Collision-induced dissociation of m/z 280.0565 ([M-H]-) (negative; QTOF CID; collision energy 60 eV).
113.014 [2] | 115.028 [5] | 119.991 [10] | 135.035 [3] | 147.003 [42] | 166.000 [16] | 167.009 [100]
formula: C12H12FN3O2S
fragments: 167.009 C7H4FN2S-; 166.000 C7H3FN2S-; 147.003 C7H3N2S-
smiles: CC(=O)NCCC(=O)Nc1nc2ccc(F)cc2s1
